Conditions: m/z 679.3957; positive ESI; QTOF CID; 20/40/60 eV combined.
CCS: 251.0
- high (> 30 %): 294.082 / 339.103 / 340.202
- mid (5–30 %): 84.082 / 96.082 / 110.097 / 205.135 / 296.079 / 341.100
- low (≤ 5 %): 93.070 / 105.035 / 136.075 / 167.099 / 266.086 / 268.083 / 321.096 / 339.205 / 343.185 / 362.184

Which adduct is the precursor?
[2M+H]+
Empirical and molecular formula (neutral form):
C20H25N3O2
Annotate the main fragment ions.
340.202 C20H26N3O2+, 205.135 C12H17N2O+, 136.075 C8H10NO+, 110.097 C7H12N+, 105.035 C7H5O+, 96.082 C6H10N+, 84.082 C5H10N+
Identify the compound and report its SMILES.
CN(C(=O)c1ccccc1)C1CC2CCC(C1)N2C(=O)CCCC#N
